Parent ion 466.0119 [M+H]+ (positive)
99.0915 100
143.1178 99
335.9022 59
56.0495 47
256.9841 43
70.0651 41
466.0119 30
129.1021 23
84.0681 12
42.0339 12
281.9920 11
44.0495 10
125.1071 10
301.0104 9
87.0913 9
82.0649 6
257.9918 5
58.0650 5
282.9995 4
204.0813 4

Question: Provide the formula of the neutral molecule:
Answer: C19H21Br2N3O
Question: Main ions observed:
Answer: 335.9022 C13H8Br2N+; 143.1178 C7H15N2O+; 99.0915 C5H11N2+
Question: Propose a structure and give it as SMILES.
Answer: C1CNCCN1CC(O)Cn1c2ccc(Br)cc2c2cc(Br)ccc21
Question: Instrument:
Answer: Orbitrap ID-X, MSn scans merged into one pseudo-MS2
Question: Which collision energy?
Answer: stepped or merged NCE 20/40/45/60
